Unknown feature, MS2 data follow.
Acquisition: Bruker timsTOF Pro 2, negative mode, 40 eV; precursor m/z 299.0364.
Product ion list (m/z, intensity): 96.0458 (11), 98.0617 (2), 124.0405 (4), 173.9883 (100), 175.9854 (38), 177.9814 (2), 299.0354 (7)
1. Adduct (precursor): [M-H]-
2. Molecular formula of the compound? C13H14Cl2N2O2
3. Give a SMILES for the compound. Cc1c(Cl)cc(NC(=O)C2CCCC(=O)N2)cc1Cl
